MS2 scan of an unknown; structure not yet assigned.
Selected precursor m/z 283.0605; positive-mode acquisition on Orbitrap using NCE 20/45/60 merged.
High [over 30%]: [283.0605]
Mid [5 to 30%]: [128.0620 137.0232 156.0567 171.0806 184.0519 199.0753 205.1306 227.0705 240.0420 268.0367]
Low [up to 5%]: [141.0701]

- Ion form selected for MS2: [M+H-2H2O]+
- What's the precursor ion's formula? C16H11O5+
- Label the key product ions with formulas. 240.0420 C14H8O4+, 227.0705 C14H11O3+, 199.0753 C13H11O2+
- From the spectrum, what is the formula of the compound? C16H14O7
- What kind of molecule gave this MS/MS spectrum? Benzenoids > Benzene and substituted derivatives > Benzophenones
- Structural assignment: COC(=O)c1cc(O)cc(O)c1C(=O)c1c(O)cc(C)cc1O
- Name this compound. methyl 2-(2,6-dihydroxy-4-methylbenzoyl)-3,5-dihydroxybenzoate
